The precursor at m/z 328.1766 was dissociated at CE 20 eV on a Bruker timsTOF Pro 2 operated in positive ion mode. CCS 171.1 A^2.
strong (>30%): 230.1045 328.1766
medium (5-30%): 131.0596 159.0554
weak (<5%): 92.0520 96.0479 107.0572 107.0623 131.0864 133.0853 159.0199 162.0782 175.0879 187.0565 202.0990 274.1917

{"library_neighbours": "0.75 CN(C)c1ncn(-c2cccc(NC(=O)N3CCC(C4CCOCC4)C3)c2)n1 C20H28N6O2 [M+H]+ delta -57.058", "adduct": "[M+H]+", "candidate_formulas": "C17H21N5O2 (-0.6 ppm), C17H29NOS2 (+0.8 ppm), C9H23ClFN9O (-1.5 ppm), C11H26ClN5O4 (+6.1 ppm), C11H23F2N5O4 (-7.6 ppm); 27 CHNOPSFCl formulas within 10 ppm", "formula": "C17H21N5O2", "groups": "amide; pyridine; morpholine", "smiles": "CC1(C2CC2)COCCN1C(=O)c1cn(Cc2ccccn2)nn1"}
